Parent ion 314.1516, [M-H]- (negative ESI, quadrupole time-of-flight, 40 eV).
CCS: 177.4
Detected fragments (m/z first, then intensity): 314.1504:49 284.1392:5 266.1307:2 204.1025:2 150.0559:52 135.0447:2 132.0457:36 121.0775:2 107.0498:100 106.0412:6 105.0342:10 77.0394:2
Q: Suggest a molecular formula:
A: C17H21N3O3
Q: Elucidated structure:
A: Cc1ccc(O)c(C(=O)NCC2CCOC2c2ccnn2C)c1
